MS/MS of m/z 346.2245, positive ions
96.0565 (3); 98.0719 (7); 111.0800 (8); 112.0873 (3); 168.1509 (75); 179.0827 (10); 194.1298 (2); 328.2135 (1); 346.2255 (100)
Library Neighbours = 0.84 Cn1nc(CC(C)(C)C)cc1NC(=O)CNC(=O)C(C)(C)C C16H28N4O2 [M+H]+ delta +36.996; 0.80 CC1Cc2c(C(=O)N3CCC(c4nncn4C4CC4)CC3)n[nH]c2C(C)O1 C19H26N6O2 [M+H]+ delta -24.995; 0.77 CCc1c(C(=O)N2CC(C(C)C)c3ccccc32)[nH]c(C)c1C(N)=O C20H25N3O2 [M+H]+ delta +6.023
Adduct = [M+H]+
Neutral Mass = 345.2165
Formula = C18H27N5O2
Smiles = CCc1n[nH]c(=O)c(C(=O)Nc2cc(CC(C)(C)C)nn2C)c1CC
Instrument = Bruker timsTOF Pro 2
Collision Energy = stepped 20/40/60 eV
Ccs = 191.8
